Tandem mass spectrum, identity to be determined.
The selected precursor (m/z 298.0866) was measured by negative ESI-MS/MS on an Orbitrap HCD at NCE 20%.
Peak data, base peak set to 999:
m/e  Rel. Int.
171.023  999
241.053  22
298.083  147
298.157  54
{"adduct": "[M-H]-", "neutral_mass": "299.0940", "formula": "C12H17N3O4S", "smiles": "CS(=O)(=O)c1ccc(NC(=O)NC2CCOCC2)cn1"}
